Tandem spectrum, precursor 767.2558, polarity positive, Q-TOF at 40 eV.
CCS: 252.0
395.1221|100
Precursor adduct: [2M+Na]+
What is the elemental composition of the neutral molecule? C19H20N2O6
What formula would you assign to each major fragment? 395.1221 C19H20N2NaO6+
